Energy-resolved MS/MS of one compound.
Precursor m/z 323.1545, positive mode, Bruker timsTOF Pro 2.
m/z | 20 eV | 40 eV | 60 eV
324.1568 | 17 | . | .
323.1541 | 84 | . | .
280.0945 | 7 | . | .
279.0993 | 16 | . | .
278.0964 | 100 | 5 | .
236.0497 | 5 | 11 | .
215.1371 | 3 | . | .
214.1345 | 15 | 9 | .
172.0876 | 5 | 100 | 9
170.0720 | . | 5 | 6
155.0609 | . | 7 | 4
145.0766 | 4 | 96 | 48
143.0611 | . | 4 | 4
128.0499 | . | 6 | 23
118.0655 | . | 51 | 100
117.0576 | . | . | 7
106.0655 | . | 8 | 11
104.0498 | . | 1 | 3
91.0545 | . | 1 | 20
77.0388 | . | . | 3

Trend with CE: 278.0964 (C13H16N3O2S+) dominant early, 118.0655 (C8H8N+) dominant late.
adduct: [M+H]+
fragments: 278.0964 C13H16N3O2S+; 236.0497 C10H10N3O2S+; 118.0655 C8H8N+; 106.0655 C7H8N+; 91.0545 C7H7+
formula: C15H22N4O2S
smiles: CC(C)n1cnc(S(=O)(=O)Nc2ccccc2CN(C)C)c1
